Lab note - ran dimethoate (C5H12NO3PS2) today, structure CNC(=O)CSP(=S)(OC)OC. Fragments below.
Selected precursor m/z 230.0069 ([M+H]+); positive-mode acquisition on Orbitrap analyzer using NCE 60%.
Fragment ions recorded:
strong | 46.9949 [CH3S+] 78.9941 142.9926
medium | 42.0338 [C2H4N+] 44.0494 [C2H6N+] 44.9793 [CHS+] 62.0183 88.0214 [C3H6NS+] 93.0098 124.9820 [C2H6O2PS+] 128.9770
weak | 58.9949 [C2H3S+] 61.0105 62.9993 123.9980 156.9541 [C2H6O2PS2+]
